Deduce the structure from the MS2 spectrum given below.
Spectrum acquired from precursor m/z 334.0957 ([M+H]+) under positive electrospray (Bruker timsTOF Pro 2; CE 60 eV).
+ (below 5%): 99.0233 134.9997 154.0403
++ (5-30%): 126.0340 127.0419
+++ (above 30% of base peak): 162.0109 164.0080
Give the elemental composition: C16H16ClN3O3
Please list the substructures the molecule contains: amide, methoxy, benzene ring, pyridine, pyrrolidine, aryl chloride
Structure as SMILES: c1c(Cl)ccc2ccc(C(=O)N3CC(OC)CC3C(N)=O)nc12
